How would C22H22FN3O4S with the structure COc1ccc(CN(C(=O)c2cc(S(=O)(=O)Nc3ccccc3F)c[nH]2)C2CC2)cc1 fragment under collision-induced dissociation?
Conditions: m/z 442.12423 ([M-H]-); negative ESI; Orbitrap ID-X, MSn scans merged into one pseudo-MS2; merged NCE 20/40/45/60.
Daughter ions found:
66.03478[36] (C4H4N-), 105.03463[11] (C7H5O-), 118.02982[6], 119.05025[12] (C8H7O-), 134.06110[13] (C8H8NO-), 146.06106[8] (C9H8NO-), 159.06887[21] (C10H9NO-), 160.07659[7] (C10H10NO-), 170.06106[9] (C11H8NO-), 174.09230[100] (C11H12NO-), 182.06091[8], 197.04803[7], 198.05583[13], 226.07454[12] (C13H10N2O2-), 239.11868[39] (C15H15N2O-), 249.10307[5] (C16H13N2O-), 267.11362[61] (C16H15N2O2-), 268.12169[9] (C16H16N2O2-), 269.12936[71] (C16H17N2O2-), 442.12407[31] (C22H21FN3O4S-)
